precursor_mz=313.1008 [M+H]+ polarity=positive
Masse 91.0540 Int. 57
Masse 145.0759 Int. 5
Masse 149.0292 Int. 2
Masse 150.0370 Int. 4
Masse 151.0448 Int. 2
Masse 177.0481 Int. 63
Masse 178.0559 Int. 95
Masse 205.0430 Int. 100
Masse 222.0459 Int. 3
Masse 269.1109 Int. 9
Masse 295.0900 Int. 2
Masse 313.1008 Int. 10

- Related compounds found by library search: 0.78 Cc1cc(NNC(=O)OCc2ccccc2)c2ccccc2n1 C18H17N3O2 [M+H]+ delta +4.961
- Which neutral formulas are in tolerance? C17H16N2O2S (+0.9 ppm), C12H19F3N2S2 (-2.1 ppm), C15H18FO4P (+2.7 ppm), C14H14F2N2O4 (+4.4 ppm); 29 CHNOPSFCl formulas within 5 ppm
- Which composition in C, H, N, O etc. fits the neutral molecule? C17H16N2O2S
- Fragment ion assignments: 269.1109 C16H17N2S+; 222.0459 C10H10N2O2S+; 205.0430 C10H9N2OS+; 178.0559 C9H10N2S+; 177.0481 C9H9N2S+; 91.0540 C7H7+
- Which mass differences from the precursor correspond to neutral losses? CO2 (carbon dioxide) to 269.1109
- Are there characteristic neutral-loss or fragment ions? 91.0540 = benzyl/tropylium
- Record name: benzyl 3-amino-4,6-dimethylthieno[2,3-b]pyridine-2-carboxylate
- Output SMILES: Cc1cc(C)c2c(N)c(C(=O)OCc3ccccc3)sc2n1
- Instrument: Orbitrap ID-X
- Collision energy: NCE 45%
